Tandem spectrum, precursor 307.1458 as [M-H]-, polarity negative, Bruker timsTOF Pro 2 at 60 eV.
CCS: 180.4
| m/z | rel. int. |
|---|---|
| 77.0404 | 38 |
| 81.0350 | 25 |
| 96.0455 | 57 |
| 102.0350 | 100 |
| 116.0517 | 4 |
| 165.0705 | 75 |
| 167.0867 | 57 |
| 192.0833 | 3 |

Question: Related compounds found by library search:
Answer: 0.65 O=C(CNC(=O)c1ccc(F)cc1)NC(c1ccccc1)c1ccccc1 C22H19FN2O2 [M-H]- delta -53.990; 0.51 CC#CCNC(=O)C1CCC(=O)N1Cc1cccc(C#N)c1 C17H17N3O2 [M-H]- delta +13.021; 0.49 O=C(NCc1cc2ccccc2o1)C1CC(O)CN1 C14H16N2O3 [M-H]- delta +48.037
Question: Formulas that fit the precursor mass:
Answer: C10H22FN6O2P (+1.6 ppm), C19H20N2O2 (+1.9 ppm), C9H18F2N8O2 (+3.2 ppm), C9H21FN8OS (-4.0 ppm); 27 CHNOPSFCl formulas within 10 ppm
Question: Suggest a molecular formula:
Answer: C19H20N2O2
Question: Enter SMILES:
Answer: O=C1CCCC(C(=O)NC(c2ccccc2)c2ccccc2)N1
